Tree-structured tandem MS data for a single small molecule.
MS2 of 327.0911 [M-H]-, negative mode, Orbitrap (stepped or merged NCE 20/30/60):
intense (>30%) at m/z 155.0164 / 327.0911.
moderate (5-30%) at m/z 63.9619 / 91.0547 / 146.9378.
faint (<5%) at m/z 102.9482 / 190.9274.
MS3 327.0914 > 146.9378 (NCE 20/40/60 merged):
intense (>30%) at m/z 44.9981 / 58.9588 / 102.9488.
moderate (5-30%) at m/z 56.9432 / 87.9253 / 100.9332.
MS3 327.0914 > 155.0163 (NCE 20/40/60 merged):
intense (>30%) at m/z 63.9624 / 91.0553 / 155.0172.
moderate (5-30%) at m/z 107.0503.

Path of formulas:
C16H15N4O2S- -(C9H8N4)-> C7H7O2S-
Formula:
C16H16N4O2S
Structure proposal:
c1(-c2nnn(NS(=O)(=O)c3ccc(C)cc3)c2C)ccccc1
